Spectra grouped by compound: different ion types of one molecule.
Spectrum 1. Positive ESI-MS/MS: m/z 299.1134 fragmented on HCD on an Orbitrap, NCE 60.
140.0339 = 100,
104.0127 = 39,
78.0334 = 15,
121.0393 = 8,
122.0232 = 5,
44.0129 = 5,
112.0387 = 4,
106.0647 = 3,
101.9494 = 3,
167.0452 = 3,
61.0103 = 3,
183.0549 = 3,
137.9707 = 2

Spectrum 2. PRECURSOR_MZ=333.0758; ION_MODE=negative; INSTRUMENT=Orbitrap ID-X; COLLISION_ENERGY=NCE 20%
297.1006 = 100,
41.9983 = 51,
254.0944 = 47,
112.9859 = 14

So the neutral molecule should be 298.1061 from 299.1134 as [M+H]+, 298.1064 from 333.0758 as [M+Cl]-.
Formula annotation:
C15H14N4O3
What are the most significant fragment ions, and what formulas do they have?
from the [M+H]+ precursor, 121.0393 C6H5N2O+; 106.0647 C7H8N+; 104.0127 C6H2NO+; 78.0334 C5H4N+; 44.0129 CH2NO+
Molecular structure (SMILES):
NC(=O)c1cccc(C(=O)NC(C(N)=O)c2ccccc2)n1
